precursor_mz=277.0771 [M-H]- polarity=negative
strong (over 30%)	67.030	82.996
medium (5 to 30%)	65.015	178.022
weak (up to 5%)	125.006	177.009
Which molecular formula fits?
C12H14N4O2S
Assign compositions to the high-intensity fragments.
178.022 C8H6N2OS-; 82.996 C4H3S-; 67.030 C3H3N2-; 65.015 C3HN2-
SMILES:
CC(Cn1cccn1)(NC(=O)c1ccsc1)C(N)=O
Instrument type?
Bruker timsTOF Pro 2
CE:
60 eV
Collision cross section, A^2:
159.8
